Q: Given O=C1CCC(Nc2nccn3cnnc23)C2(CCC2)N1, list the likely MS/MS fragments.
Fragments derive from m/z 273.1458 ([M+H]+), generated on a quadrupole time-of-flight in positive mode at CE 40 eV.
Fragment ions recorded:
82.067 999
93.069 333
109.052 260
119.060 301
136.065 303
